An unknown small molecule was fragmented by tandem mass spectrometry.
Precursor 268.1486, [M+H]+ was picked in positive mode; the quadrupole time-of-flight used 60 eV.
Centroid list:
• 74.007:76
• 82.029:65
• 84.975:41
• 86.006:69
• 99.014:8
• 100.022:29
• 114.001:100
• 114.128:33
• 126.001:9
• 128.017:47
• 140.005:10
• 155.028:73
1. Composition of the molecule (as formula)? C13H21N3OS
2. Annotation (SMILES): Cc1nsc(NC)c1C(=O)N1CCCC(C)CC1
